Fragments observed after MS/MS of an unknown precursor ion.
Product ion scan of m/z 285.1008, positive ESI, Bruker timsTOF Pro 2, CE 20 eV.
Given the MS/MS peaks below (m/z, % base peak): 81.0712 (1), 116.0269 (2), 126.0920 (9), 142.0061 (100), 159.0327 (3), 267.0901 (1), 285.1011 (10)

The [M+H]+ assignment implies a neutral mass of 285.1008 - 1.0073 = 284.0935 Da.
Note: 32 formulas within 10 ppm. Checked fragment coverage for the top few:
C8H14F2N4O5 +1.0 ppm, 100%
C13H17ClN2O3 +2.7 ppm, 100%
C11H16N4O3S -2.8 ppm, 100%
C14H12N4O3 +9.1 ppm, 100%
While C13H17ClN2O3 and C14H12N4O3 explain an equal share of the peaks, the assignment goes to C13H17ClN2O3 (+2.7 ppm, RDBE 6).
Given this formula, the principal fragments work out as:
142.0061 C6H5ClNO+, loss of C7H13NO2
126.0920 C7H12NO+, loss of C6H6ClNO2
Here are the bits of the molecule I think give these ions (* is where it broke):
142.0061 *C(=O)c1cc(Cl)cn1C
The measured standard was 4-(4-chloro-1-methyl-1H-pyrrole-2-amido)cyclohexane-1-carboxylic acid (C13H17ClN2O3), SMILES Cn1cc(Cl)cc1C(=O)NC1CCC(C(=O)O)CC1.
